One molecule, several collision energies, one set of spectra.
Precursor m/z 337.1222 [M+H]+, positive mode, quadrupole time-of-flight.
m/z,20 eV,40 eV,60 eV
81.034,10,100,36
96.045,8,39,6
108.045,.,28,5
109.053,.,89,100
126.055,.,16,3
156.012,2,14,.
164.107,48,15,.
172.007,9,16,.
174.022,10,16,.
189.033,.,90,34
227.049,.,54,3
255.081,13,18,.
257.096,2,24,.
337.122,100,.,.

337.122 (C16H21N2O4S+) rules the low-energy spectrum, and 109.053 (C6H7NO+) rules the high-energy one.
{"formula": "C16H20N2O4S", "smiles": "COc1ccc(S(=O)(=O)N(Cc2ccco2)C2CCCC2)cn1", "name": "N-cyclopentyl-N-[(furan-2-yl)methyl]-6-methoxypyridine-3-sulfonamide"}
